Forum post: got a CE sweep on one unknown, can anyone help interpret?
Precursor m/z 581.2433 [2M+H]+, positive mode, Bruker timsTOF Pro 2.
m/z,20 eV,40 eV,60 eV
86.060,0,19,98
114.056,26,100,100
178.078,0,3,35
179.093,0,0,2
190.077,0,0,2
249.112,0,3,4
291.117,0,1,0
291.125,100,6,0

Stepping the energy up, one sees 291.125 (C14H16FN4O2+) lose its lead to 114.056 (C5H8NO2+).
Question: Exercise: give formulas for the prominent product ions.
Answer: 291.125 C14H16FN4O2+; 178.078 C9H9FN3+; 114.056 C5H8NO2+; 86.060 C4H8NO+
Question: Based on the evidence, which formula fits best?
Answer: C14H15FN4O2
Question: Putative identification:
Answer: N-[3-fluoro-4-(1H-pyrazol-1-yl)phenyl]-2-(N-methylacetamido)acetamide
Question: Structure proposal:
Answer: CC(=O)N(C)CC(=O)Nc1ccc(-n2cccn2)c(F)c1
